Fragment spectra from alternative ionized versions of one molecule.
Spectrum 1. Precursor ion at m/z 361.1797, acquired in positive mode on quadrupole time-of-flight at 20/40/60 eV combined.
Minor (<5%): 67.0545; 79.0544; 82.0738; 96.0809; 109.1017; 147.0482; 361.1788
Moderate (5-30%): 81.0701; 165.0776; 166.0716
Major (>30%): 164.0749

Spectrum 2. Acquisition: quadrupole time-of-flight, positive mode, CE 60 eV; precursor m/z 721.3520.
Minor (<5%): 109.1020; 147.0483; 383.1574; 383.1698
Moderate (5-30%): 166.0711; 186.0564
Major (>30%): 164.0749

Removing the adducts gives 360.1724 from 361.1797 as [M+H]+; 360.1724 from 721.3520 as [2M+H]+.
Formula: C16H28N2O5S
Fragments: from the [M+H]+ precursor, 164.0749 C6H14NO2S+; 147.0482 C6H11O2S+; 109.1017 C8H13+; 81.0701 C6H9+
Smiles: CC(NC(=O)NCC1CCCCS1(=O)=O)C1CC(C(=O)O)C1(C)C
